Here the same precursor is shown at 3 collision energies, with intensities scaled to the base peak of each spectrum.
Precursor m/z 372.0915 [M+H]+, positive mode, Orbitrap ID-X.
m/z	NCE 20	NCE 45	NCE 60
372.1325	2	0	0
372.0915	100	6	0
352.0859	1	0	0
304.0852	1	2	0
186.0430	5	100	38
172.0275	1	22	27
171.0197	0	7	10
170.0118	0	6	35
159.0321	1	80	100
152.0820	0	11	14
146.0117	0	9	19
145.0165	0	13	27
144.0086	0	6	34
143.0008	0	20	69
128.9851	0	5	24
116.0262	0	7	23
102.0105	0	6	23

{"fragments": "186.0430 C7H9ClN3O+, 172.0275 C6H7ClN3O+, 170.0118 C6H5ClN3O+, 152.0820 C7H10N3O+, 145.0165 C5H6ClN2O+, 143.0008 C5H4ClN2O+, 128.9851 C4H2ClN2O+", "formula": "C16H16ClF2N3O3", "smiles": "COc1ncc(Cl)c(N2CCOC(c3ccc(OC(F)F)cc3)C2)n1"}
